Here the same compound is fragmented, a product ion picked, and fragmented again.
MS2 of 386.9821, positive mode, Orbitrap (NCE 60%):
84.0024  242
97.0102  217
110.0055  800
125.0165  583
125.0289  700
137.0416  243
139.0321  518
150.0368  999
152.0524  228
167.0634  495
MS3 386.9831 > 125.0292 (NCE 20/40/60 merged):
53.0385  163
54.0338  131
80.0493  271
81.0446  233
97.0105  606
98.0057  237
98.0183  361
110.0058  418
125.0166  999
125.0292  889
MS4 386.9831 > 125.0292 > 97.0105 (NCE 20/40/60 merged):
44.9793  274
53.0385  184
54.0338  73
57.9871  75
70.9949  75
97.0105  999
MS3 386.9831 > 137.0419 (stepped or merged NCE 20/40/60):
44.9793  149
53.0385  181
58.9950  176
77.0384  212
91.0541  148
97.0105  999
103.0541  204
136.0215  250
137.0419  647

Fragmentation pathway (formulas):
C14H16BrN2O2S2+ -(C6H7BrN2O2S)-> C8H9S+
Ionization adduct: [M+H]+
Predicted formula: C14H15BrN2O2S2
What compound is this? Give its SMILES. c1(Br)ccc(S(=O)(=O)NN=C(c2cccs2)C(C)C)cc1
